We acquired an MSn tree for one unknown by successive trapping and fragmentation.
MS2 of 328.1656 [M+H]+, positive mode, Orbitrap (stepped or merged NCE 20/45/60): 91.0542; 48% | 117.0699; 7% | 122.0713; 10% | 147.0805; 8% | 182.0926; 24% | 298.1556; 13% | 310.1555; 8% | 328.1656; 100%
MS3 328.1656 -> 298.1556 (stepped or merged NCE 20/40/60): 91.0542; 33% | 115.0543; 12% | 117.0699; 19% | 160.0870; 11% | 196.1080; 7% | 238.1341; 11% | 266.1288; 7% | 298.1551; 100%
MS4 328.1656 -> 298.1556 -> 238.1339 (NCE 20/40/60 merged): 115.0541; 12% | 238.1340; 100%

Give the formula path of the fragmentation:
C18H22N3O3+ -(CH2O)-> C17H20N3O2+ -(C2H4O2)-> C15H16N3+
1. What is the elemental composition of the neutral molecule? C18H21N3O3
2. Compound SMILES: COC(=O)C1CCc2nnc(C3OCCC3c3ccccc3)n2C1
